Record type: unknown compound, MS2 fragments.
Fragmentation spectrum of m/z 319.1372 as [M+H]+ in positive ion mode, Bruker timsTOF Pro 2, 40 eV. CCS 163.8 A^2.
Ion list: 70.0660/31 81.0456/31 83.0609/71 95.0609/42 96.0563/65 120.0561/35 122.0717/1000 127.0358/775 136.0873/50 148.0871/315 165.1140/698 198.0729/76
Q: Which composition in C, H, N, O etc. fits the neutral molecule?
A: C16H16F2N4O
Q: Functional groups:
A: amide; aniline nitrogen; benzene ring; piperazine; aryl fluoride
Q: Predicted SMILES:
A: O=C(Cc1ccc(F)c(F)c1)N1CCN(c2cccnn2)CC1
Q: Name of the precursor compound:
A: 2-(3,4-difluorophenyl)-1-[4-(pyridazin-3-yl)piperazin-1-yl]ethan-1-one
